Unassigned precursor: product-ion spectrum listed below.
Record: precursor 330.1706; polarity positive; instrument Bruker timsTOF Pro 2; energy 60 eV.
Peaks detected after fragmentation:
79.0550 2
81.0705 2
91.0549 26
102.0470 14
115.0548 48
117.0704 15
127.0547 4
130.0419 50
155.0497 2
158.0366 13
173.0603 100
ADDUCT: [M+H]+
FORMULA: C19H23NO4
SMILES: C(=O)(CC1CCN(C(=O)c2coc3ccc(CC)cc23)CC1)OC
